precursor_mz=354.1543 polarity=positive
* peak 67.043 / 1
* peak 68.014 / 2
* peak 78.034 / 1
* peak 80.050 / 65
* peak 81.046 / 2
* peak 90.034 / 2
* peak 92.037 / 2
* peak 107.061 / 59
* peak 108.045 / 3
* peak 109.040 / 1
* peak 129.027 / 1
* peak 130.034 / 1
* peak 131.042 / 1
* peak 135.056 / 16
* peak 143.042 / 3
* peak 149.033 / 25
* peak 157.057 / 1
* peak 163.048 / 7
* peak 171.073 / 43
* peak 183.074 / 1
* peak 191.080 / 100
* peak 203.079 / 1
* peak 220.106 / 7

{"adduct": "[M+H]+", "formula": "C16H18F3N5O", "fragments": "220.106 C9H13F3N3+; 191.080 C8H10F3N2+; 171.073 C8H9F2N2+; 163.048 C6H6F3N2+; 149.033 C5H4F3N2+; 135.056 C7H7N2O+; 107.061 C6H7N2+", "groups": "amide, piperidine, imidazole, pyrazole, trifluoromethyl", "smiles": "O=C(c1c[nH]nc1C1CC1)N1CCCC(c2ncc(C(F)(F)F)[nH]2)C1", "instrument": "Bruker timsTOF Pro 2", "collision_energy": "60 eV", "ccs": "177.1"}
